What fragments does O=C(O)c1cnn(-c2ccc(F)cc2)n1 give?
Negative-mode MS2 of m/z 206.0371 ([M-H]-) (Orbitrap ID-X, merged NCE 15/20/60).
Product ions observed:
strong (>30%): 162.0469 [C8H5FN3-] 135.0361
medium (5-30%): 110.0409 41.0141 115.0296 88.0187 64.0188
weak (<5%): 74.0031
